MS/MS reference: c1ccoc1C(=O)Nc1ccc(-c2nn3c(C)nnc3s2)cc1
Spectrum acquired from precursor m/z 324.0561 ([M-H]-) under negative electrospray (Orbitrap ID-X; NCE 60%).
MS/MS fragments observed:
big peaks (30-100%)	67.0183 [C4H3O-] / 143.0242
mid-size peaks (5-30%)	41.9980 [CNO-] / 57.9751 / 113.0047 / 117.0452 / 158.0351 / 211.0503
small peaks (0-5%)	41.0028 / 49.0078 [C4H-] / 92.9976 [C5HO2-] / 174.9962
